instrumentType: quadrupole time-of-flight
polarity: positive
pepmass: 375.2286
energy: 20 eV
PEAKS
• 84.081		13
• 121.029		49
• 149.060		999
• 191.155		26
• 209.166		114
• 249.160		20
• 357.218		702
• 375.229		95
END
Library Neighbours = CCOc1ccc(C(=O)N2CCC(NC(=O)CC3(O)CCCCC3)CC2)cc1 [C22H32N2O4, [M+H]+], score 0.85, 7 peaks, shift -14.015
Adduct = [M+H]+
Neutral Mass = 374.2206
Formula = C21H30N2O4
Neutral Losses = H2O (water) to 357.218
Smiles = CCOc1ccc(C(=O)N2CCC(NC(=O)CC3(O)CCCC3)CC2)cc1
